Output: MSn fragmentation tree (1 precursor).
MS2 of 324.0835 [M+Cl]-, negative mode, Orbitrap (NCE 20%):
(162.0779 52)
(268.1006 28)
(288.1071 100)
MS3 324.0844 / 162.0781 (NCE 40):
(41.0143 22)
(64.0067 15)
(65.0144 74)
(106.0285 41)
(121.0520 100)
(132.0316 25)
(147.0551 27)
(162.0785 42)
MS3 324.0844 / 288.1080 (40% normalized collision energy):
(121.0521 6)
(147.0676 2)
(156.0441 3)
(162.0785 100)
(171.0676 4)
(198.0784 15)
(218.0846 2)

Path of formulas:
C11H14ClF3N5O-, minus C4H6ClF3O gives C7H8N5-
C11H14ClF3N5O-, minus ClH gives C11H13F3N5O-
Q: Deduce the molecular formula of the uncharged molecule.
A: C11H14F3N5O
Q: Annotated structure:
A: Cc1nc(NC(CO)CC(F)(F)F)c2cnn(C)c2n1
